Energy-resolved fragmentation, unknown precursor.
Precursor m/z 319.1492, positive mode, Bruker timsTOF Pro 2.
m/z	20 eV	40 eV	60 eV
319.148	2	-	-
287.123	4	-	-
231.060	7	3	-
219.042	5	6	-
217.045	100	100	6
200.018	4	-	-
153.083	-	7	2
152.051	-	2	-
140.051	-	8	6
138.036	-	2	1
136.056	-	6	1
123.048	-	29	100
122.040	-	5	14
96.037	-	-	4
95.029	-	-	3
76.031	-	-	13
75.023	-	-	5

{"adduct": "[M+H]+", "fragments": "217.045 C8H10FN2O2S+, 122.040 C7H5FN+, 76.031 C6H4+", "formula": "C14H23FN2O3S", "smiles": "CNS(=O)(=O)c1ccc(NCC(OC)C(C)(C)C)c(F)c1"}
